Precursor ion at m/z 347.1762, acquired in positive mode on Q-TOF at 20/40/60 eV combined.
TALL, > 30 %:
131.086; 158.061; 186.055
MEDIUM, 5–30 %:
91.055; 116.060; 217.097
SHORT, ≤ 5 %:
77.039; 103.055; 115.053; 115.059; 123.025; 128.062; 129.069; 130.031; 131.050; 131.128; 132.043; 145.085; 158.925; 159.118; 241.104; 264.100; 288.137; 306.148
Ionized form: [M+H]+
So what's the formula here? C22H22N2O2
Tentative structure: c1ccc2c(c1)CCCC2N(C)C(=O)CN1C(=C)c2ccccc2C1=O
Proposed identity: N-methyl-2-(1-methylidene-3-oxo-2,3-dihydro-1H-isoindol-2-yl)-N-(1,2,3,4-tetrahydronaphthalen-1-yl)acetamide
